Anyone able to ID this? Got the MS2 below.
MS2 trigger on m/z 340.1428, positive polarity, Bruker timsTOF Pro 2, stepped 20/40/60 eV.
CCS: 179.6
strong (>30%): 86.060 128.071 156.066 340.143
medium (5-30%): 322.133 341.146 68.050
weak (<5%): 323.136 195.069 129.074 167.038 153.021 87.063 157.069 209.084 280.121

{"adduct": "[M+H]+", "formula": "C16H22ClN3O3", "smiles": "CCCNc1ccc(Cl)cc1NC(=O)C1CC(O)CN1C(C)=O"}
